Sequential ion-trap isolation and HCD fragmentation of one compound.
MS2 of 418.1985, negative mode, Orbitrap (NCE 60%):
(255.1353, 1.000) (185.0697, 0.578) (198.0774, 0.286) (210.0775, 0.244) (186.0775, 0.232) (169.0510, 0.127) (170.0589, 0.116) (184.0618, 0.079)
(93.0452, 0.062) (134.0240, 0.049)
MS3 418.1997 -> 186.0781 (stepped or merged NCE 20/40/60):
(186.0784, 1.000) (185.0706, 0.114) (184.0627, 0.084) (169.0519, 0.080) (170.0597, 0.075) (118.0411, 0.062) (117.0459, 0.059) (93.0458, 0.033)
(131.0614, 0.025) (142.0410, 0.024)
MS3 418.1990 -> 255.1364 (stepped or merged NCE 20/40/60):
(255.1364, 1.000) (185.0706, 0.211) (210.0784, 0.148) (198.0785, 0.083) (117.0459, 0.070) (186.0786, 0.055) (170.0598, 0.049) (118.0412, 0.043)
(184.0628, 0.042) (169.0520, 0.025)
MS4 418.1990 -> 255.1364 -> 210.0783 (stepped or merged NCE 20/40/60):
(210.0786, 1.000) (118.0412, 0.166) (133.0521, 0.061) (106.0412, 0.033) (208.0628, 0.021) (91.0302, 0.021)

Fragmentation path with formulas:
C22H24N7O2- -(C13H16N2O2)-> C9H8N5-
C22H24N7O2- -(C9H9NO2)-> C13H15N6- -(C2H7N)-> C11H8N5-
Name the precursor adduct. [M-H]-
What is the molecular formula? C22H25N7O2
Output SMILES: CCOc1ccccc1NC(=O)N1CCN(c2ccc(Nc3cccnc3)nn2)CC1
